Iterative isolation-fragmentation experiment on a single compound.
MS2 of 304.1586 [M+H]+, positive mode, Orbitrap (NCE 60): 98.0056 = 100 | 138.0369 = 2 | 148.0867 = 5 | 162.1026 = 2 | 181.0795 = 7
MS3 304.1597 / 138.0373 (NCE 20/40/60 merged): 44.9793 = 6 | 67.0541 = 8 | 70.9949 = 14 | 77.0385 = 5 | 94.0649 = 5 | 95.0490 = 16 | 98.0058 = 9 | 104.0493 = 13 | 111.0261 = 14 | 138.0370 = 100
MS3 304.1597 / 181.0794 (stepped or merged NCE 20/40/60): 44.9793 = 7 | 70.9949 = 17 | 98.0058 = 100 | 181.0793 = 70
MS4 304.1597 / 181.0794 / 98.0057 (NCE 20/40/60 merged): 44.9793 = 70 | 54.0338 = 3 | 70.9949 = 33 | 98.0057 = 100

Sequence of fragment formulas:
C15H22N5S+, minus C8H14N4 gives C7H8NS+
C15H22N5S+, minus C6H9N3 gives C9H13N2S+, minus C5H9N gives C4H4NS+
Formula: C15H21N5S
Smiles: c1ncc(CN2CCCC(N(C)c3ncc(C)cn3)C2)s1
